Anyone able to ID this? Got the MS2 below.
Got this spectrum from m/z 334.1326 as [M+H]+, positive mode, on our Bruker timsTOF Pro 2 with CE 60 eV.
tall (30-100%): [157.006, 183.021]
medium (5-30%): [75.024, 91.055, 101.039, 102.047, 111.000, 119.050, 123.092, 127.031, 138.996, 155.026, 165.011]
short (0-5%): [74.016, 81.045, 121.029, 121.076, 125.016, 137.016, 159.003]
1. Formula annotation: C17H20ClN3O2
2. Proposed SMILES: Clc1cc(CNCC2CCCn3ccnc32)cc2c1OCCO2
